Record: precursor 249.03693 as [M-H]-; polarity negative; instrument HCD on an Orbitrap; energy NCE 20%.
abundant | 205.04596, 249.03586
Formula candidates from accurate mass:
C13H8F2O3 (+0.2 ppm), C5H10ClF3N4O2 (-0.9 ppm), C8H14N2O3S2 (-1.5 ppm), C8H11F5OS (-3.5 ppm), C7H9F2N4O2P (+4.4 ppm); 19 CHNOPSFCl formulas within 5 ppm
Give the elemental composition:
C13H8F2O3
Molecular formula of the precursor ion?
C13H7F2O3-
Assign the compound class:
Benzenoids > Benzene and substituted derivatives > Biphenyls and derivatives
Molecule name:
diflunisal
Write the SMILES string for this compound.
O=C(O)c1cc(-c2ccc(F)cc2F)ccc1O
